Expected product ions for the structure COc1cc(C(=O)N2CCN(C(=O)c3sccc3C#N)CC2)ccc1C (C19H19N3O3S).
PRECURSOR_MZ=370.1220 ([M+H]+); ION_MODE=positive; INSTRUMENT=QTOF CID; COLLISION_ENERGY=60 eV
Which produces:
# LARGE [>30%]
91.055 [C7H7+] 121.065 [C8H9O+]
# MEDIUM [5-30%]
77.039 [C6H5+] 105.034 [C7H5O+] 106.042 135.985 [C6H2NOS+] 149.060 [C9H9O2+]
# SMALL [<5%]
93.070 [C7H9+] 107.991 [C5H2NS+]
